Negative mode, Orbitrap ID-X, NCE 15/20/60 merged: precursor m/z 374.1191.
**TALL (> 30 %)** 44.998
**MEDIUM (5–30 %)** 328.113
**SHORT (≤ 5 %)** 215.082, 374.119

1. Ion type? [M+HCOO]-
2. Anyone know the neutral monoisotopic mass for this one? 329.1198
3. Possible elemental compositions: C10H19N9S2 (+1.3 ppm), C15H13F2N7 (+2.6 ppm), C14H18ClF2N5 (-3.0 ppm), C17H19N3O2S (+3.3 ppm); 24 CHNOPSFCl formulas within 5 ppm
4. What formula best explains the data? C17H19N3O2S
5. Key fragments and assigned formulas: 328.113 C17H18N3O2S-
6. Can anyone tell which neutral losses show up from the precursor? CH2O2 (formic acid from the adduct) to 328.113
7. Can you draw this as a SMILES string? Cn1cc(C(O)CNC(=O)NCc2cccs2)c2ccccc21
